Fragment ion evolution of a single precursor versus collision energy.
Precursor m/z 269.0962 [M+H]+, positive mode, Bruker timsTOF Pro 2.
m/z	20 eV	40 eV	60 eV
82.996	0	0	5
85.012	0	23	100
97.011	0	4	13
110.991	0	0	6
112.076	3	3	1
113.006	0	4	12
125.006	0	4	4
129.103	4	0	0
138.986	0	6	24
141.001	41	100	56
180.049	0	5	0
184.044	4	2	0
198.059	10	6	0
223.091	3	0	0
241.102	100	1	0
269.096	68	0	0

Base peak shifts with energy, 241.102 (C11H17N2O2S+) first, then 85.012 (C4H5S+) at the top of the ramp.
Question: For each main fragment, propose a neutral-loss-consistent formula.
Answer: 241.102 C11H17N2O2S+; 198.059 C9H12NO2S+; 141.001 C6H5O2S+; 138.986 C6H3O2S+; 113.006 C5H5OS+; 97.011 C5H5S+; 85.012 C4H5S+
Question: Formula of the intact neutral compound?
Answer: C12H16N2O3S
Question: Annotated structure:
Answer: CC1(C)C(=O)NCCN1Cc1ccsc1C(=O)O
